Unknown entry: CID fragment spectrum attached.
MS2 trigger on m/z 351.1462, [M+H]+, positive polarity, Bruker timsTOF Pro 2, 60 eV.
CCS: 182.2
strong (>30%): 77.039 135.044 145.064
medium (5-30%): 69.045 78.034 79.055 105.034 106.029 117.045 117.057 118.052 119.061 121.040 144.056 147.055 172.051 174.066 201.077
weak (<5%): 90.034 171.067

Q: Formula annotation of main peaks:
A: 201.077 C10H9N4O+; 172.051 C9H6N3O+; 145.064 C10H9O+; 144.056 C8H6N3+; 135.044 C8H7O2+; 117.045 C7H5N2+; 105.034 C7H5O+; 77.039 C6H5+
Q: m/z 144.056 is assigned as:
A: C8H6N3+
Q: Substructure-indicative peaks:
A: 135.044 = methylenedioxybenzyl or methoxybenzoyl, 77.039 = phenyl
Q: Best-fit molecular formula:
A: C19H18N4O3
Q: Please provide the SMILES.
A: CCN(Cc1ccc2c(c1)OCO2)C(=O)c1ccc(-n2cccn2)nc1
Q: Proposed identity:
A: N-[(1,3-dioxaindan-5-yl)methyl]-N-ethyl-6-(1H-pyrazol-1-yl)pyridine-3-carboxamide
